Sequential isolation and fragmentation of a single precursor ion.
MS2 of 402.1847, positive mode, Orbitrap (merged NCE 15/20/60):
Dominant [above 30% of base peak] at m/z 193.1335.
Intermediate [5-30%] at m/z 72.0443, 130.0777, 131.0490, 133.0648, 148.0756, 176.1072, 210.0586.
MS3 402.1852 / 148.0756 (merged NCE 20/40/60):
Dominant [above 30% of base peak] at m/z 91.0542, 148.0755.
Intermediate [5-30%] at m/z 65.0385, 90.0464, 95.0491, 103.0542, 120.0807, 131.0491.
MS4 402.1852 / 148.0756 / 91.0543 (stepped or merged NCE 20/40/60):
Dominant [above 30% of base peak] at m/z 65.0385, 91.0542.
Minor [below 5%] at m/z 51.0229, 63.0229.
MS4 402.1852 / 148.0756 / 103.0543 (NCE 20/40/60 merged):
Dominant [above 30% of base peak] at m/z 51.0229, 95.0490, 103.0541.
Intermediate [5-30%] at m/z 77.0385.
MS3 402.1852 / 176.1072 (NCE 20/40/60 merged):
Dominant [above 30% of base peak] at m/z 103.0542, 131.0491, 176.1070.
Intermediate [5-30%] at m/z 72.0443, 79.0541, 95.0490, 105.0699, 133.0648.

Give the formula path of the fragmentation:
C21H28N3O3S+, minus C12H18N2O2S gives C9H10NO+, minus C2H3NO gives C7H7+
C21H28N3O3S+, minus C12H18N2O2S gives C9H10NO+, minus CH3NO gives C8H7+
C21H28N3O3S+, minus C10H14N2O2S gives C11H14NO+
1. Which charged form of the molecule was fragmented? [M+H]+
2. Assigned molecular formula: C21H27N3O3S
3. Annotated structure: c1(S(N)(=O)=O)ccc2c(c1)C(NCCc1cccc(C(=O)N(C)C)c1)CCC2
